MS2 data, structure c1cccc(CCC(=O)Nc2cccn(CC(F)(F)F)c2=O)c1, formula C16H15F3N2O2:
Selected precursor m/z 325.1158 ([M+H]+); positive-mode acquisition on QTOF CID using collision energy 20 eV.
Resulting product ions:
(325.116,41)
(307.105,87)
(193.059,999)
(133.065,29)
(105.071,159)
